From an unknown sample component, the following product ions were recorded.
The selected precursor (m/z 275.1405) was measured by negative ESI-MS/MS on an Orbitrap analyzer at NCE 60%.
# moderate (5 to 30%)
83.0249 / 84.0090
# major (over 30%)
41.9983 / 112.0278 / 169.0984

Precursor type [M-H]-; M(neutral) = 275.1405 + 1.0073 = 276.1478 Da.
Filtering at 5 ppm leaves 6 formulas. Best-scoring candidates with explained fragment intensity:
C8H20N8OS -1.1 ppm, 68%
C15H20N2O3 +1.4 ppm, 100%
C12H21FN2O4 -2.7 ppm, 100%
C10H21ClN6O +4.5 ppm, 77%
Tie-break: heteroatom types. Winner C15H20N2O3 (+1.4 ppm, RDBE 7); runner-up C12H21FN2O4 needs more element kinds.
Fragment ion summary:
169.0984 C8H13N2O2-, loss of C7H6O
112.0278 C4H4N2O2-, loss of C11H15O
84.0090 C3H2NO2-, loss of C12H17NO
83.0249 C3H3N2O-, loss of C12H16O2
41.9983 CNO-, loss of C14H19NO2; cyanate
Here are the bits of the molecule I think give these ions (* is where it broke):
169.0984 *C1NC(=O)C(CC(C)C)NC1=O
112.0278 *C1NC(=O)C(*)NC1=O
Chemical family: Organic acids and derivatives / Carboxylic acids and derivatives
Which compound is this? cyclo(L-Tyr-L-Leu), C15H20N2O3, SMILES CC(C)CC1NC(=O)C(Cc2ccc(O)cc2)NC1=O.
